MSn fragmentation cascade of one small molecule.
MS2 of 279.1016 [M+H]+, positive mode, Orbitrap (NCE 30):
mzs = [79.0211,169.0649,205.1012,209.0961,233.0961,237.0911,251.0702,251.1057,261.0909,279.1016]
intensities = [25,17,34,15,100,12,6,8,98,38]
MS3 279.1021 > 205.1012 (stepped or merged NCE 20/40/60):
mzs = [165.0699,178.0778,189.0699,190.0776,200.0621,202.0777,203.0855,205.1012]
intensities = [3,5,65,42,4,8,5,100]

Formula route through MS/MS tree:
C18H15O3+ -(C2H2O3)-> C16H13+
Question: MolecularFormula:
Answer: C18H14O3
Question: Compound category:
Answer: Prenol lipids / Diterpenoids
Question: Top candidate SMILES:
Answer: Cc1cccc2c3c(ccc12)C1=C(C(=O)C3=O)C(C)CO1
Question: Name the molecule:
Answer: Dihydrotanshinone I
Question: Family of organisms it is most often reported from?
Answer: Lamiaceae
